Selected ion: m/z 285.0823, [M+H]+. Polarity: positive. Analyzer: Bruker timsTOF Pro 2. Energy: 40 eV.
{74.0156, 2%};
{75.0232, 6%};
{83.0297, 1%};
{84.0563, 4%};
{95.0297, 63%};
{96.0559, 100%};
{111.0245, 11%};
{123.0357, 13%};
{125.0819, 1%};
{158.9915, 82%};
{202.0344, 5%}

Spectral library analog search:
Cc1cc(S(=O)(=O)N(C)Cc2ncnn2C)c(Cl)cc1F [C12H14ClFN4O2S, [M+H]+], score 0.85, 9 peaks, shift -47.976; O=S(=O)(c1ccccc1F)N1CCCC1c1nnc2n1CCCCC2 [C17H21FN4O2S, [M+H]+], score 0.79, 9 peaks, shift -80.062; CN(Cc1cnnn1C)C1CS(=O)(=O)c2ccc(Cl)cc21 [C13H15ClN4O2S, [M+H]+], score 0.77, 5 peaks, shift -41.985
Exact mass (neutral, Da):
284.0743
Elemental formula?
C11H13FN4O2S
Structure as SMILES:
c1ccc(F)c(S(=O)(=O)N(C)Cc2ncnn2C)c1
Compound:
2-fluoro-N-methyl-N-[(1-methyl-1H-1,2,4-triazol-5-yl)methyl]benzene-1-sulfonamide
